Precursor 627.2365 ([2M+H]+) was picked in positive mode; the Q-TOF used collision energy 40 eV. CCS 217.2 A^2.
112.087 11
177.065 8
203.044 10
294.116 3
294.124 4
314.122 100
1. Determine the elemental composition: C13H14F3N5O
2. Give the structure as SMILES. Cc1cc(NC(=O)NCCc2cn[nH]c2)cnc1C(F)(F)F
